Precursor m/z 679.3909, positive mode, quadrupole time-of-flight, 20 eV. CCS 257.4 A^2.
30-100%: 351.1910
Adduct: [2M+Na]+. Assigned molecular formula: C17H24N6O. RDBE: 9.
